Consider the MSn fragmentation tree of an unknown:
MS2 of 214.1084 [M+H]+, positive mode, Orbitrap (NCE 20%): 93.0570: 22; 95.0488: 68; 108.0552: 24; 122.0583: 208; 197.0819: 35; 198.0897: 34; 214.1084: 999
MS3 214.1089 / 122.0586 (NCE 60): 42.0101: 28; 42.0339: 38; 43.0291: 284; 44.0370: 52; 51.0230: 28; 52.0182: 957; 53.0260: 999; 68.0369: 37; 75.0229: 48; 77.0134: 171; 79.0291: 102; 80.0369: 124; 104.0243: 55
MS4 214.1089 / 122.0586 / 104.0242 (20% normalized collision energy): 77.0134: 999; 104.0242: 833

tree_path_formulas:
C11H12N5+, minus C6H6N gives C5H6N4+, minus H4N gives C5H2N3+
Formula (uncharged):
C11H11N5
Into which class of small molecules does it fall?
Aminopyridines and derivatives
In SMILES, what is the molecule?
Nc1ccc(N=Nc2ccccc2)c(N)n1
Structure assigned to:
phenazopyridine
